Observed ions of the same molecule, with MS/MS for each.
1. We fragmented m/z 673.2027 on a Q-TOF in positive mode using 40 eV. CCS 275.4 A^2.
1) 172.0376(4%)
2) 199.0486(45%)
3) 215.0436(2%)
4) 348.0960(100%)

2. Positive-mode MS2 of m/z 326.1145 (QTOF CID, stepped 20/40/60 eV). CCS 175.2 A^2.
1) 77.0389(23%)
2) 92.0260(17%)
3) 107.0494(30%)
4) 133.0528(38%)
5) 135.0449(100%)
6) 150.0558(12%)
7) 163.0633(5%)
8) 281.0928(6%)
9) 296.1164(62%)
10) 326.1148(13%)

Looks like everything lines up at 325.1067 from 673.2027 as [2M+Na]+; 325.1072 from 326.1145 as [M+H]+ neutral.
FORMULA	C17H15N3O4
FRAGMENTS	from the [M+H]+ precursor, 150.0558 C8H8NO2+; 135.0449 C8H7O2+; 133.0528 C8H7NO+; 107.0494 C7H7O+; 77.0389 C6H5+
SMILES	COc1ccc(-c2nonc2NC(=O)c2cccc(OC)c2)cc1
